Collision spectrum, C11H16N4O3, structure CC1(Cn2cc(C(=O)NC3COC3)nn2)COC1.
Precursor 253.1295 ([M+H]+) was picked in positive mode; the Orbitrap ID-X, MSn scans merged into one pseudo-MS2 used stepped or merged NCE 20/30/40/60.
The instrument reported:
m=41.0385 h=0.09 [C3H5+]
m=43.0178 h=0.24 [C2H3O+]
m=56.0494 h=0.10 [C3H6N+]
m=57.0697 h=0.09 [C4H9+]
m=67.0289 h=0.13 [C3H3N2+]
m=68.0130 h=0.47 [C3H2NO+]
m=84.0805 h=0.07
m=85.0646 h=0.10 [C5H9O+]
m=94.0650 h=0.09
m=109.0395 h=0.09
m=141.0658 h=0.74
m=253.1297 h=1.00 [C11H17N4O3+]
